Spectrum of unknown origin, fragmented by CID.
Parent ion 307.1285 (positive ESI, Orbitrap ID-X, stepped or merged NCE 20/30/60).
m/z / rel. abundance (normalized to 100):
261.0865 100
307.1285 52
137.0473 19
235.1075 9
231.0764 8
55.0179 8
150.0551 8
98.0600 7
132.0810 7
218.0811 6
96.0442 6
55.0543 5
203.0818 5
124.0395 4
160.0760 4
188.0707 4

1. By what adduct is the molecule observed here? [M+H]+
2. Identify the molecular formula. C15H18N2O5
3. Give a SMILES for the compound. CCOC(=O)NCC1CC(=O)N(c2ccc3c(c2)OCO3)C1
